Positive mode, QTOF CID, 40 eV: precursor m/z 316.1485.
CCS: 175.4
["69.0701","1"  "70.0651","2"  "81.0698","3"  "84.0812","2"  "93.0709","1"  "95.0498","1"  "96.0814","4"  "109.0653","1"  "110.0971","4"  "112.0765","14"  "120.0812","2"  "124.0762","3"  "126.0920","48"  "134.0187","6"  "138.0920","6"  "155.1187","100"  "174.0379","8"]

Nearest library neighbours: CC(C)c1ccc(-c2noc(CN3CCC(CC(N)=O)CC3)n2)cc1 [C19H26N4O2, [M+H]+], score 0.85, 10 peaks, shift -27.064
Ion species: [M+H]+
Suggest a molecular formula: C17H21N3OS
Structural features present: amide; tertiary amine; benzene ring; piperidine; thiazole
Best-matching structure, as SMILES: NC(=O)CC1CCCN(Cc2nc(-c3ccccc3)cs2)C1
Annotated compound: 2-{1-[(4-phenyl-1,3-thiazol-2-yl)methyl]piperidin-3-yl}acetamide
